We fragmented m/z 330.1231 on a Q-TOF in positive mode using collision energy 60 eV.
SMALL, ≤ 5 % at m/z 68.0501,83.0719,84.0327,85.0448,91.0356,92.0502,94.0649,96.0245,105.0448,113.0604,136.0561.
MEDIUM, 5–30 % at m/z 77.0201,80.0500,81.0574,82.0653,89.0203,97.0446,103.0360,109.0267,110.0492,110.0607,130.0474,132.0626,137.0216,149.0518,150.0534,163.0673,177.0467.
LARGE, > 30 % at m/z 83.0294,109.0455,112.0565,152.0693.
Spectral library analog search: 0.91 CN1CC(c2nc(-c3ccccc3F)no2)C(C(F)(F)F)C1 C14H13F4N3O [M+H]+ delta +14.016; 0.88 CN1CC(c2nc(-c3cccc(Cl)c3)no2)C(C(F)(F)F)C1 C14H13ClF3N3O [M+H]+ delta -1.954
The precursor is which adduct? [M+H]+
Elemental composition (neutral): C15H15F4N3O
Formula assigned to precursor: C15H16F4N3O+
Annotation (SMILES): Cc1ccc(-c2noc(C3CN(C)CC3C(F)(F)F)n2)cc1F
